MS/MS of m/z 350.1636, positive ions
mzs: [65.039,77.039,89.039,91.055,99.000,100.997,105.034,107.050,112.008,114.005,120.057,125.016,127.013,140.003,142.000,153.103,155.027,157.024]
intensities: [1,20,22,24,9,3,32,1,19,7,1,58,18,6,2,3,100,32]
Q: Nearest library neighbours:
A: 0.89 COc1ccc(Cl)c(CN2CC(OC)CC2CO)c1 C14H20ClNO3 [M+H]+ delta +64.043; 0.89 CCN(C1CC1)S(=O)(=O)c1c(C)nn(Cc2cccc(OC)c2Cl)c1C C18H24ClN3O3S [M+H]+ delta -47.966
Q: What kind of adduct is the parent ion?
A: [M+H]+
Q: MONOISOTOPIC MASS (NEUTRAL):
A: 349.1557
Q: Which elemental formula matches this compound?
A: C18H24ClN3O2
Q: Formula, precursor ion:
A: C18H25ClN3O2+
Q: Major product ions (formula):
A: 155.027 C8H8ClO+, 125.016 C7H6Cl+, 105.034 C7H5O+
Q: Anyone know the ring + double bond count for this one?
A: 8
Q: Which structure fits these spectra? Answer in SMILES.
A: CCc1nnc(C2CCCN(Cc3ccc(Cl)c(OC)c3)C2C)o1
Q: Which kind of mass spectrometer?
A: Bruker timsTOF Pro 2
Q: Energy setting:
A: 60 eV
Q: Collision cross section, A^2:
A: 185.7
